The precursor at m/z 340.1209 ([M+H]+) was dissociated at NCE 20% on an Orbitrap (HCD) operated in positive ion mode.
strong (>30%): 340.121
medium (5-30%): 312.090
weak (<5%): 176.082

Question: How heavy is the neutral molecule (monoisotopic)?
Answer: 339.1138
Question: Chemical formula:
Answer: C19H18ClN3O
Question: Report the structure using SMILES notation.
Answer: O=C(Cc1c[nH]c2ncccc12)NC1(c2ccc(Cl)cc2)CCC1
